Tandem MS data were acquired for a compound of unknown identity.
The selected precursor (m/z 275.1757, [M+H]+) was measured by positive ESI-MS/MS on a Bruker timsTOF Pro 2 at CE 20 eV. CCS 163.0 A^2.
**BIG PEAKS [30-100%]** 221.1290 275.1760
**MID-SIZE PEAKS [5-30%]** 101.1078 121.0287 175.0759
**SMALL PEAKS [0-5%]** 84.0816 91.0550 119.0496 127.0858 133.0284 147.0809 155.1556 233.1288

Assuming [M+H]+, what neutral mass results? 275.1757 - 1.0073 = 274.1684 Da.
Entry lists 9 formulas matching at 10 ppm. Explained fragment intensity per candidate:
C16H22N2O2 +1.1 ppm, 96%
C11H23ClN6 +4.2 ppm, 79%
C9H19FN8O +6.7 ppm, 18%
Highest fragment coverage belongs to C16H22N2O2, which deviates by +1.1 ppm and has RDBE 7.
Product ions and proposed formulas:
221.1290 C12H17N2O2+, loss of C4H6
175.0759 C11H11O2+, loss of C5H12N2
147.0809 C10H11O+, loss of C6H12N2O
121.0287 C7H5O2+, loss of C9H18N2
101.1078 C5H13N2+, loss of C11H10O2
What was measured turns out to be c1cccc(OCC2CC2)c1C(=O)N1CCC(CN)C1, i.e. C16H22N2O2.
